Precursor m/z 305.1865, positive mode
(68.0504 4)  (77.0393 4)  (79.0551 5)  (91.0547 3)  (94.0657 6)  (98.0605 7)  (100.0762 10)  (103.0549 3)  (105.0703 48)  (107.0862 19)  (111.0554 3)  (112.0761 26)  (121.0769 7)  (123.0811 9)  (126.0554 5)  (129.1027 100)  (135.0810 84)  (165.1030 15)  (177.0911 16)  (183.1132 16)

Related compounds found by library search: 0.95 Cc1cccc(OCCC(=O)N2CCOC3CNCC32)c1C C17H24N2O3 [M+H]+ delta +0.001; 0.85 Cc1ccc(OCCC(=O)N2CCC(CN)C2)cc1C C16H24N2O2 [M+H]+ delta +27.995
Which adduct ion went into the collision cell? [M+H]+
Best-fit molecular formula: C17H24N2O3
Which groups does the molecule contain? amide, secondary amine, benzene ring, morpholine, pyrrolidine
Which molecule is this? 1-[(4aR,7aS)-octahydropyrrolo[3,4-b][1,4]oxazin-4-yl]-3-(3,4-dimethylphenoxy)propan-1-one
Any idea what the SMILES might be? Cc1ccc(OCCC(=O)N2CCOC3CNCC32)cc1C
Instrument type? Bruker timsTOF Pro 2
Energy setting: 40 eV
CCS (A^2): 172.7
